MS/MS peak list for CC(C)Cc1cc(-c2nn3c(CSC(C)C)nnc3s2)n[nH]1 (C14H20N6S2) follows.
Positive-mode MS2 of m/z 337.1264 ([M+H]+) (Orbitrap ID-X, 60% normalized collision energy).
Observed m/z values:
83.990[100]
150.102[22]
167.063[12]
56.979[8]
107.047[2]
262.099[2]
57.070[2]
